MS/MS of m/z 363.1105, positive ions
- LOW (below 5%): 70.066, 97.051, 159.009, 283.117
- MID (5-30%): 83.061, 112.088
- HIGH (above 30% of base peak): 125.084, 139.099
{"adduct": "[M+H]+", "formula": "C14H17F3N4O2S", "smiles": "Cc1cc(C(F)(F)F)ccc1S(=O)(=O)Nc1nc(C(C)C)nn1C", "instrument": "Bruker timsTOF Pro 2", "collision_energy": "60 eV", "ccs": "181.1"}
